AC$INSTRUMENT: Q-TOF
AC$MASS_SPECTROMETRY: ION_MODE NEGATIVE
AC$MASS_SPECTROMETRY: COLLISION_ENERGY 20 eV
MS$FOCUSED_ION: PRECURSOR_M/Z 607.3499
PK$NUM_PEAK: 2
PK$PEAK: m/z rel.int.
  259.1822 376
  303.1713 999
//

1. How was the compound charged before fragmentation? [2M-H]-
2. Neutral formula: C17H24N2O3
3. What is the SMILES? CNC(=O)CC1CCN(C(C(=O)O)c2ccccc2C)CC1
